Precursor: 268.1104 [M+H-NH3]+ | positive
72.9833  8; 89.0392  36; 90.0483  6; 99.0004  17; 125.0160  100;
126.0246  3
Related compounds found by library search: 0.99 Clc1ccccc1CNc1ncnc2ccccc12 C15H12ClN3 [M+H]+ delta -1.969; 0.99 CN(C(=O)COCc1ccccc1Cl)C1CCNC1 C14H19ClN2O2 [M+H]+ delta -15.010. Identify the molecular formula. C14H21ClN2O2. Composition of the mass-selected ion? C14H19ClNO2+. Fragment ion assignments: 126.0246 C7H7Cl+; 125.0160 C7H6Cl+; 90.0483 C7H6+; 89.0392 C7H5+. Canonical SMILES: CCN(Cc1ccccc1Cl)C(=O)CC(CN)CO. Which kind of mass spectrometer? Bruker timsTOF Pro 2. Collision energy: 60 eV. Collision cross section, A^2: 155.2.
